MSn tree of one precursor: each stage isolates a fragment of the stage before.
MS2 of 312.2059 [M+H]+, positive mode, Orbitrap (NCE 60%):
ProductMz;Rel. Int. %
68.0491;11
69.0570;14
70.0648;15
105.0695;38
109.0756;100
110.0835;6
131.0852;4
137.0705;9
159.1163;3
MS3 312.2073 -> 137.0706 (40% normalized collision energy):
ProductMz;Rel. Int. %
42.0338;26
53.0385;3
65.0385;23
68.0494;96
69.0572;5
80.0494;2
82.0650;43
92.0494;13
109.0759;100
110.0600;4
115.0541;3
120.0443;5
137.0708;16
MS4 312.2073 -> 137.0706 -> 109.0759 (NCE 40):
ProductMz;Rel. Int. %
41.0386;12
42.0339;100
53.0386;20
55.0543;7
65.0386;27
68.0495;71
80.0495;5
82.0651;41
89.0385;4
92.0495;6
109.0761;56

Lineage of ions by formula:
C19H26N3O+ -(C12H17N)-> C7H9N2O+ -(CO)-> C6H9N2+
- From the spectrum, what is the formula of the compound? C19H25N3O
- Compound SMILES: Cc1ccccc1CC1CCCN1C(=O)Cc1c(C)n[nH]c1C
- Compound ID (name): 2-(3,5-dimethyl-1H-pyrazol-4-yl)-1-{2-[(2-methylphenyl)methyl]pyrrolidin-1-yl}ethan-1-one
